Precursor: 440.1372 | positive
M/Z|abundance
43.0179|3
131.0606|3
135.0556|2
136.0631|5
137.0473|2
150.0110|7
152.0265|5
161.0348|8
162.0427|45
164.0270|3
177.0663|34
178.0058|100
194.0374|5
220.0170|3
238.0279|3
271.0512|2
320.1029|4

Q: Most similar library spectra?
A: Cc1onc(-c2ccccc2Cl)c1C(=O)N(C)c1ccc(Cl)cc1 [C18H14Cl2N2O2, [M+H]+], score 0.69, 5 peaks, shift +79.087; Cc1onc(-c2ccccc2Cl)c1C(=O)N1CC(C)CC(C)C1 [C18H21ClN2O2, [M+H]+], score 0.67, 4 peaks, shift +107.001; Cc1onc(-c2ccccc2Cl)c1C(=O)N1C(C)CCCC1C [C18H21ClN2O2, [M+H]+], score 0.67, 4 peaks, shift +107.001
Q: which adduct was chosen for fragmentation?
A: [M+H]+
Q: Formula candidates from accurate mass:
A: C23H22ClN3O4 (+0.1 ppm), C22H22FN5S2 (-0.3 ppm), C15H32Cl2FN3O2S2 (+0.5 ppm), C26H21ClF3N (-3.5 ppm), C13H29Cl2FN5O4P (-4.3 ppm); 112 CHNOPSFCl formulas within 5 ppm
Q: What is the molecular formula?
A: C23H22ClN3O4
Q: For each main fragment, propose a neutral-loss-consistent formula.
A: 178.0058 C9H5ClNO+; 177.0663 C9H9N2O2+; 161.0348 C8H5N2O2+; 152.0265 C8H7ClN+; 150.0110 C8H5ClN+
Q: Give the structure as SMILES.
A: c1cc2c(cc1NC(=O)c1c(-c3ccccc3Cl)noc1C)OCC(C)(C)C(=O)N2C
Q: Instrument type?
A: Orbitrap ID-X
Q: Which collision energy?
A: 60% (normalized)
